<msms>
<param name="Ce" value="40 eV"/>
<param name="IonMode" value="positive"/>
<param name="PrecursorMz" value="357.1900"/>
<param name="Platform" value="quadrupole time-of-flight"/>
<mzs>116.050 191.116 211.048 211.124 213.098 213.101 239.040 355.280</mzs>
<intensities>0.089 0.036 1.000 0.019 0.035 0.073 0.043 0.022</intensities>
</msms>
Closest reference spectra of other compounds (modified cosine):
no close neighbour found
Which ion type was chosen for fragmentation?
[M+Na]+
Provide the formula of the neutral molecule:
C17H26N4O3
Resolved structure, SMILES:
CC(C)CNC(=O)NC(=O)CNC(C(=O)N(C)C)c1ccccc1
